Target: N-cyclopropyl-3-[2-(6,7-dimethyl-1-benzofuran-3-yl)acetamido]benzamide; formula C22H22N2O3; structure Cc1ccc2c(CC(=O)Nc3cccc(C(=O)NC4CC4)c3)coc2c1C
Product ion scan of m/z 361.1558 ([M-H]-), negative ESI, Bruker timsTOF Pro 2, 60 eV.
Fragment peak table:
strong (>30%): 92.051 157.066 175.087
medium (5-30%): 118.030 129.070 145.065 185.060
weak (<5%): 91.041 104.050 118.066 135.056 144.046 145.041 148.078 159.081
